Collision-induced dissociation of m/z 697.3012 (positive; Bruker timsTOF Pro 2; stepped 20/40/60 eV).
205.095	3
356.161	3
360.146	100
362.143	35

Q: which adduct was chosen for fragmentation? [2M+Na]+. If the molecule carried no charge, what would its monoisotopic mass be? 337.1557. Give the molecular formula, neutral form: C17H24ClN3O2. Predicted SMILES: CC(NC(=O)NCCN1CCCCCC1=O)c1ccccc1Cl.
